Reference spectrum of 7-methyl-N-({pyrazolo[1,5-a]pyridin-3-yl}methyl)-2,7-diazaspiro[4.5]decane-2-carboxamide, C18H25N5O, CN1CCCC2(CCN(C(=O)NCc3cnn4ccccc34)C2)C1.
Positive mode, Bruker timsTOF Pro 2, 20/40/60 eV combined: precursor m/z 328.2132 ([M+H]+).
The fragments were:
m/z = 78.0341 104.0496 119.0606 131.0605 181.1339 210.1601
int = 0.049 0.156 0.098 1.000 0.122 0.057
